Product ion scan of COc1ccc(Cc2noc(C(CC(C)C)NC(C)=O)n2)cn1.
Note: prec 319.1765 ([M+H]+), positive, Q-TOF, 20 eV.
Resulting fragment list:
+++ (>30%)	319.1769 / 122.0610
++ (5-30%)	277.1659 / 164.0825 / 192.0774 / 86.0967 / 149.0718
+ (<5%)	128.1079
